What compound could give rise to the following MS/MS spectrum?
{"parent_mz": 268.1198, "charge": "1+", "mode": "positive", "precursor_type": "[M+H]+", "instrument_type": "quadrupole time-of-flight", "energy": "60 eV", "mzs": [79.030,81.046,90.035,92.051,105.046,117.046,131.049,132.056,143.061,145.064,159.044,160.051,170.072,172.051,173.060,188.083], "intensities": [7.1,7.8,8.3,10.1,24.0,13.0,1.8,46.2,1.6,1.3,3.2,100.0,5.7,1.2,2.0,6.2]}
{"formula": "C14H13N5O", "smiles": "CCn1c(NC(=O)c2cnccn2)nc2ccccc21"}
